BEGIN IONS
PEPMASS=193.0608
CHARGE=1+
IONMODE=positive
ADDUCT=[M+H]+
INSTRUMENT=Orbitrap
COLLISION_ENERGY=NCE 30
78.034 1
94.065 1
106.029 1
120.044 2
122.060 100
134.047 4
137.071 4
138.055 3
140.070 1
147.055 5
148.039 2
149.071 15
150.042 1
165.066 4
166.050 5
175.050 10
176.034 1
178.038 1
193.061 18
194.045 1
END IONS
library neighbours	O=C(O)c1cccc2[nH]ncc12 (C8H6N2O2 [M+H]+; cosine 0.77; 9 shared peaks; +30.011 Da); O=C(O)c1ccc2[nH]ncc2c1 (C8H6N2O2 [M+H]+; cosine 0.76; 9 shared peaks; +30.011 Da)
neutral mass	192.0535
candidate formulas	C9H8N2O3 (+0.2 ppm), C7H10F2N2S (+1.3 ppm)
formula	C9H8N2O3
smiles	COc1ccc2c(C(=O)O)cnn2c1
